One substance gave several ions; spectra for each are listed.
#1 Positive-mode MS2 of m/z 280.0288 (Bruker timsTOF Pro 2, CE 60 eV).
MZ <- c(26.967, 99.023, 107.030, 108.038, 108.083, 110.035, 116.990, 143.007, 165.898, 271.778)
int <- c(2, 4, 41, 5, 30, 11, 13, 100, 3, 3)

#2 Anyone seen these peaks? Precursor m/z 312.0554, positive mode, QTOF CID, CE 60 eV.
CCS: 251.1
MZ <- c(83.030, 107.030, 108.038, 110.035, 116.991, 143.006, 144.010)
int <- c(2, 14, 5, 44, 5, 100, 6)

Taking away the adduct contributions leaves 311.0477 from 280.0288 as [M+H-CH3OH]+; 311.0481 from 312.0554 as [M+H]+.
Q: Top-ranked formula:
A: C13H11ClFN3O3
Q: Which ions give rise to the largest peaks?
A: from the [M+H]+ precursor, 143.006 C7H5ClF+, 110.035 C4H4N3O+, 107.030 C7H4F+
Q: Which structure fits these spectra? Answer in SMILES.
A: COC(=O)c1n[nH]cc1NC(=O)Cc1c(F)cccc1Cl
